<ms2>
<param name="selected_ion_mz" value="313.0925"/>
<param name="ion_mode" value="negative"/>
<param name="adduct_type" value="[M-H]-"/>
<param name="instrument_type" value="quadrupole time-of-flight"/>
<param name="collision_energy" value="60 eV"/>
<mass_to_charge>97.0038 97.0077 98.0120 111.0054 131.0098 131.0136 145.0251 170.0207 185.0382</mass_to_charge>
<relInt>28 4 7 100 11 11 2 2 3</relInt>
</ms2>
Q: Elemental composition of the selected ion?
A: C13H12F3N4O2-
Q: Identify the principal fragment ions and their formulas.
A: 131.0098 C6H2F3-; 111.0054 C6HF2-
Q: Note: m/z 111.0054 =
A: C6HF2-
Q: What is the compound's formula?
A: C13H13F3N4O2
Q: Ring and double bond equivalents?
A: 8
Q: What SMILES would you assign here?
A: Cc1noc(CNC(=O)N(C)Cc2cc(F)c(F)c(F)c2)n1
Q: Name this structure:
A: 1-methyl-3-[(3-methyl-1,2,4-oxadiazol-5-yl)methyl]-1-[(3,4,5-trifluorophenyl)methyl]urea
